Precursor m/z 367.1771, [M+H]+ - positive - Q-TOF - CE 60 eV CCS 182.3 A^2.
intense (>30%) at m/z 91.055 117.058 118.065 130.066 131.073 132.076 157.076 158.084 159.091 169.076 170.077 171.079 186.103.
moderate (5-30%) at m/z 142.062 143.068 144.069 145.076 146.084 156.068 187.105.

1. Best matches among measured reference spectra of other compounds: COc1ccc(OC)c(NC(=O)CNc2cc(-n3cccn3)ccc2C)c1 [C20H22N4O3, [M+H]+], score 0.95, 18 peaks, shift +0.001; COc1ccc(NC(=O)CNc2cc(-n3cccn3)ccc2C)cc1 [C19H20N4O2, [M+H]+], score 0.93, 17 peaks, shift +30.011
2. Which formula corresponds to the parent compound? C20H22N4O3
3. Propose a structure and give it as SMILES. COc1ccc(NC(=O)CNc2cc(-n3cccn3)ccc2C)cc1OC
